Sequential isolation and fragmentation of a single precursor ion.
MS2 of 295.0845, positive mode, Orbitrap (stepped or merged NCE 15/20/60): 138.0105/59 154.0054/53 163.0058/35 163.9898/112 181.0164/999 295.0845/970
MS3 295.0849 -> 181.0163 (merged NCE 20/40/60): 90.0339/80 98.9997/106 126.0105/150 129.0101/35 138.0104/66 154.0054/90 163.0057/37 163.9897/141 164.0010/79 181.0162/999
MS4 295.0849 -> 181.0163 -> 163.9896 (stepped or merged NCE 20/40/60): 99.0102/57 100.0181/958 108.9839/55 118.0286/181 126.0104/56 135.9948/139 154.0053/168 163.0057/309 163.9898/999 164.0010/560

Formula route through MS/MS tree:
C14H16ClN2O3+ -(C6H10O2)-> C8H6ClN2O+ -(H3N)-> C8H3ClNO+
Adduct:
[M+H]+
What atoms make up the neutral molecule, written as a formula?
C14H15ClN2O3
Write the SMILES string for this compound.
O=c1c2ccc(Cl)cc2ncn1CC1(O)CCCOC1
